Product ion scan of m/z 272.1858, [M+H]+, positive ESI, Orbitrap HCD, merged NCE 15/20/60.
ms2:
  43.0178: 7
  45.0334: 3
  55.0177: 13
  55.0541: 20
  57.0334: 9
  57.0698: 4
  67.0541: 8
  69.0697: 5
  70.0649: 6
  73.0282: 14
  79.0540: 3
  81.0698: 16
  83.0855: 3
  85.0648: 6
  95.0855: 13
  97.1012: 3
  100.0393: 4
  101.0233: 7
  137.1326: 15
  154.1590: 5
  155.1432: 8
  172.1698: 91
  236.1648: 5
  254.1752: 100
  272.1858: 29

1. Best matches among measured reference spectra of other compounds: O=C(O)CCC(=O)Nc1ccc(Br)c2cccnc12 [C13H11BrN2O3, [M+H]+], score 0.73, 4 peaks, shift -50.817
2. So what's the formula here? C14H25NO4
3. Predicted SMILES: CCCCCCCC(=O)C(C)NC(=O)CCC(=O)O
4. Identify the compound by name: 4-oxo-4-(3-oxodecan-2-ylamino)butanoic acid
